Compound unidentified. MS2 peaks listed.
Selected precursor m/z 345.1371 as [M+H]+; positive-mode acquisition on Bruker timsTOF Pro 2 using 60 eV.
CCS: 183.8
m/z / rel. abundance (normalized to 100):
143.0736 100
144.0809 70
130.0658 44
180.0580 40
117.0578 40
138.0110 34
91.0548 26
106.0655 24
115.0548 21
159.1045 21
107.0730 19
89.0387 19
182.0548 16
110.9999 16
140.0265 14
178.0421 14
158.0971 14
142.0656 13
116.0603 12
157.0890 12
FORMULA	C19H21ClN2O2
SMILES	COCc1cccc(NC2CCCN(c3ccccc3Cl)C2=O)c1
